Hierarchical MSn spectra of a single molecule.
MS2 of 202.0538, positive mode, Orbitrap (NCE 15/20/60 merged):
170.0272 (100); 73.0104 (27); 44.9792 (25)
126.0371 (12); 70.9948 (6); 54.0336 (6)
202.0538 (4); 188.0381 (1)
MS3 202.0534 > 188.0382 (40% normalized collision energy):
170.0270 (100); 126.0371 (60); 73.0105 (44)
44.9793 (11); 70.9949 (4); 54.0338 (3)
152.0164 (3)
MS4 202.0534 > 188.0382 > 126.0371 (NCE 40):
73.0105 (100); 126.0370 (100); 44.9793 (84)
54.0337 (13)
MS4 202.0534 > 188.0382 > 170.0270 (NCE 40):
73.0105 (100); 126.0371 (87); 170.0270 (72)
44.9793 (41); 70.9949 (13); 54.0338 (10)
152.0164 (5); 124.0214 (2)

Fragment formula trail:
C8H12NO3S+ -(CH2)-> C7H10NO3S+ -(CH2O3)-> C6H8NS+
C8H12NO3S+ -(CH2)-> C7H10NO3S+ -(H2O)-> C7H8NO2S+
How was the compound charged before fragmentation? [M+H]+
Which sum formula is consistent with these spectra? C8H11NO3S
What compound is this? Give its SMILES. COC(C)c1nc(C)c(C(=O)O)s1
